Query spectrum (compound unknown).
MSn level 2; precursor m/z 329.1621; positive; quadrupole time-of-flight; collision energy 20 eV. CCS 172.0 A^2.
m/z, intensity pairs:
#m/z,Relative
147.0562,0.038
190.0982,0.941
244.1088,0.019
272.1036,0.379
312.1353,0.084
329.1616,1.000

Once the [M+H]+ adduct is accounted for, M = 329.1621 - 1.0073 = 328.1548 Da.
Considering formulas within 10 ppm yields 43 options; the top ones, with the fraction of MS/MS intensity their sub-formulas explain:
C15H25N2O4P -1.1 ppm, 100%
C10H20N10OS +1.8 ppm, 100%
C17H20N4O3 +3.9 ppm, 100%
Fragment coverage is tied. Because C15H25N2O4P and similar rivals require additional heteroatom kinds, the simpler C17H20N4O3 is chosen (+3.9 ppm; RDBE 10).
Fragment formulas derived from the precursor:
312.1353 C17H18N3O3+, loss of ammonia (H3N)
272.1036 C14H14N3O3+, loss of C3H7N
190.0982 C10H12N3O+, loss of C7H9NO2
147.0562 C8H7N2O+, loss of C9H14N2O2
Cleavage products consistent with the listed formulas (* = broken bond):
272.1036 *C(=O)CC(*)C(=O)N(C)Cc1nc2ccccc2c(=O)[nH]1
190.0982 *N(C)Cc1nc2ccccc2c(=O)[nH]1
147.0562 *c1nc2ccccc2c(=O)[nH]1
Match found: C17H20N4O3 / CN(Cc1nc2ccccc2c(=O)[nH]1)C(=O)C1CC(=O)N(CC)C1
Closely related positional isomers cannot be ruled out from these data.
